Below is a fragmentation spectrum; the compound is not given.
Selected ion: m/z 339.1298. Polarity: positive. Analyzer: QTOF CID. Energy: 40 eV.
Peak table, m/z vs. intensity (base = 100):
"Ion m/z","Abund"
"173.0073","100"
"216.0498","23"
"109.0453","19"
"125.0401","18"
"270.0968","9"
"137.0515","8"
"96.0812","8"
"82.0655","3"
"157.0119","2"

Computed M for [M+H]+: 339.1298 - 1.0073 = 338.1225
Formula: C15H19FN4O2S, +3.7 ppm, RDBE 8 (one of 69 candidates at 10 ppm).
What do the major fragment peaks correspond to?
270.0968 C13H17FNO2S+, loss of C2H3N3
216.0498 C9H11FNO2S+, loss of C6H9N3
173.0073 C7H6FO2S+, loss of C8H14N4
109.0453 C7H6F+, loss of C8H14N4O2S; fluorobenzyl
96.0812 C6H10N+, loss of C9H10FN3O2S
Annotated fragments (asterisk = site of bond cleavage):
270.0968 *CC1CCCN(S(=O)(=O)c2ccc(C)cc2F)C1
173.0073 *S(=O)(=O)c1ccc(C)cc1F
109.0453 *c1ccc(C)cc1F
96.0812 *CC1CCCN(*)C1
Answer: C15H19FN4O2S, Cc1ccc(S(=O)(=O)N2CCCC(Cn3cncn3)C2)c(F)c1
